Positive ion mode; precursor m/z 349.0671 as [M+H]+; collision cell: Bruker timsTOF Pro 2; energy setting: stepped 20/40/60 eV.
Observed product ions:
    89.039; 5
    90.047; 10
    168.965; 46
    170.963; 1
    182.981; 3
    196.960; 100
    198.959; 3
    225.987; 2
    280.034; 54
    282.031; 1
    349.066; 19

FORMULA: C15H17BrN4O
GROUPS: amide, benzene ring, piperidine, aryl bromide
SMILES: Cc1cc(Br)cc(C(=O)N2CCC(n3cncn3)CC2)c1
